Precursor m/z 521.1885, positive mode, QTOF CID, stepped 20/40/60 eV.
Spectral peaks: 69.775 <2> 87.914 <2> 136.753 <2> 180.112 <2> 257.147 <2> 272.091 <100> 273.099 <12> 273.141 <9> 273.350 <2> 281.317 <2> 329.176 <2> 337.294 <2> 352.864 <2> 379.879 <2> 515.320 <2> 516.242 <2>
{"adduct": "[2M+Na]+", "formula": "C13H15NO4"}
